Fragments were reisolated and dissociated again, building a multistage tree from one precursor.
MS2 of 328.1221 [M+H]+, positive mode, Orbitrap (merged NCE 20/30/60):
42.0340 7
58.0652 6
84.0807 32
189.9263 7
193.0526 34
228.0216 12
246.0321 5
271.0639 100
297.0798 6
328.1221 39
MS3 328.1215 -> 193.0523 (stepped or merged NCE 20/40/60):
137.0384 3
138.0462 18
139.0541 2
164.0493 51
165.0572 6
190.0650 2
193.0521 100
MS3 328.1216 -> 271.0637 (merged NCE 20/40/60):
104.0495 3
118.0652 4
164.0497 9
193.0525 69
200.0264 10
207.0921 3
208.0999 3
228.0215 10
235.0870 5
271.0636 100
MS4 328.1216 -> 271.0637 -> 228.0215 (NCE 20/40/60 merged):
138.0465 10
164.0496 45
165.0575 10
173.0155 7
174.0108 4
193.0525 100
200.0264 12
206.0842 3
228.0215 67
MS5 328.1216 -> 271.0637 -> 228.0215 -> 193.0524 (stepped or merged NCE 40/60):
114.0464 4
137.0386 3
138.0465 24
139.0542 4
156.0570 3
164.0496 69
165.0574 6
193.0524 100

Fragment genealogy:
C18H19ClN3O+ -(C8H9NO)-> C10H10ClN2+
C18H19ClN3O+ -(C3H7N)-> C15H12ClN2O+ -(C2H5N)-> C13H7ClNO+ -(Cl)-> C13H7NO+
1. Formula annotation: C18H18ClN3O
2. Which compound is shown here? loxapine
3. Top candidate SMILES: CN1CCN(C2=Nc3ccccc3Oc3ccc(Cl)cc32)CC1
